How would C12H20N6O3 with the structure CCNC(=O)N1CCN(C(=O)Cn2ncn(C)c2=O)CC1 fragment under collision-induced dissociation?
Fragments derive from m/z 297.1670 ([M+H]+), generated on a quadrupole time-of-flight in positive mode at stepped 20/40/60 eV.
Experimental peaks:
large (over 30%)	226.1305 [C9H16N5O2+],112.0509 [C4H6N3O+]
medium (5 to 30%)	297.1673 [C12H21N6O3+],252.1092 [C10H14N5O3+],140.0458 [C5H6N3O2+],87.0921 [C4H11N2+]
small (up to 5%)	183.0878 [C7H11N4O2+]
